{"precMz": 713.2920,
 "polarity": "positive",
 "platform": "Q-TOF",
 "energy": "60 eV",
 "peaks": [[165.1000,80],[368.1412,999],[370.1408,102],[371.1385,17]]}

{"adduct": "[2M+Na]+", "neutral_mass": "345.1511", "formula": "C18H23N3O2S", "precursor_ion": "C36H46N6NaO4S2+", "fragments": "165.1000 C7H14N2NaO+", "smiles": "CC(=O)N1CCCN(C(=O)NC(C)c2csc3ccccc23)CC1"}
